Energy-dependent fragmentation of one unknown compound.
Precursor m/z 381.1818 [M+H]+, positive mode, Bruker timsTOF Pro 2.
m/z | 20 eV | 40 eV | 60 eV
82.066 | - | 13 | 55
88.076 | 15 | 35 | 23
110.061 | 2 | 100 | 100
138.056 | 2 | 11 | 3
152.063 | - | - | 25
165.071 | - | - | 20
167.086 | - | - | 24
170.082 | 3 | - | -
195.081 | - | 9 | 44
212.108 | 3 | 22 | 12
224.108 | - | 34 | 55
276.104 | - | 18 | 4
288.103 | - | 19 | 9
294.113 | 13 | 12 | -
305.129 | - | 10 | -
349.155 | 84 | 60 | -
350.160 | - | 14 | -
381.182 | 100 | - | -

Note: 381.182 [C22H25N2O4+] is the top peak at low CE, replaced by 110.061 [C6H8NO+] once the energy is high.
fragments: 349.155 C21H21N2O3+; 305.129 C19H17N2O2+; 294.113 C18H16NO3+; 288.103 C19H14NO2+; 276.104 C18H14NO2+; 224.108 C15H14NO+; 212.108 C14H14NO+; 195.081 C14H11O+
formula: C22H24N2O4
smiles: COCCN1CC(C(=O)Nc2cccc(-c3ccc4c(c3)CCO4)c2)CC1=O
name: N-[3-(2,3-dihydro-1-benzofuran-5-yl)phenyl]-1-(2-methoxyethyl)-5-oxopyrrolidine-3-carboxamide
